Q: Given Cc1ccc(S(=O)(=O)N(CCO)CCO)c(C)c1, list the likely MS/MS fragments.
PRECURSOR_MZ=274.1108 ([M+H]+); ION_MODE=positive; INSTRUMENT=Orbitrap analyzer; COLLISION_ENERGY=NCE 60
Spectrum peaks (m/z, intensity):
+++ > 30 %	42.034 [C2H4N+]; 44.049 [C2H6N+]; 70.065 [C4H8N+]; 79.054; 88.075 [C4H10NO+]; 103.054 [C8H7+]; 105.069 [C8H9+]
++ 5–30 %	45.033 [C2H5O+]; 61.010; 95.049
